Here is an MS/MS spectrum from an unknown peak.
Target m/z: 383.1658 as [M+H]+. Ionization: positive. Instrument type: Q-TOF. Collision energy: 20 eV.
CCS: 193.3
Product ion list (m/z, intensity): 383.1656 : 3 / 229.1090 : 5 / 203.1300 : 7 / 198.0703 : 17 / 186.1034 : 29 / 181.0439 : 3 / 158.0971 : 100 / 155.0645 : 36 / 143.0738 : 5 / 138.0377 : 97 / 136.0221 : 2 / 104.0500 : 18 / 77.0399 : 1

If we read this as [M+H]+, the neutral should be 383.1658 - 1.0073 = 382.1585 Da.
Candidate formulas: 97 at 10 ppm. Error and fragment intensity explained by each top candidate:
C16H23FN6O2S -0.5 ppm, 100%
C17H27N4O2PS -1.9 ppm, 100%
C19H28ClN2O2P +2.2 ppm, 100%
C19H22N6OS +2.5 ppm, 100%
C15H22N6O6 -4.1 ppm, 100%
Candidates C19H22N6OS and C15H22N6O6 explain the spectrum equally; C19H22N6OS is correct (+2.5 ppm, RDBE 12).
Which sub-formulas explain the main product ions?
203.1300 C11H15N4+, loss of C8H8N2OS
198.0703 C8H12N3OS+, loss of C11H11N3
186.1034 C11H12N3+, loss of C8H11N3OS
155.0645 C7H11N2S+, loss of C12H12N4O
138.0377 C7H8NS+, loss of C12H15N5O
Interpreted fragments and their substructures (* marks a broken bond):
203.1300 *NC(C)(C)c1cn(-c2ccccc2)nn1
198.0703 *NC(=O)NC(c1nccs1)C1CC1
186.1034 *C(C)(C)c1cn(-c2ccccc2)nn1
155.0645 *NC(c1nccs1)C1CC1
ID: CC(C)(NC(=O)NC(c1nccs1)C1CC1)c1cn(-c2ccccc2)nn1  FORMULA: C19H22N6OS
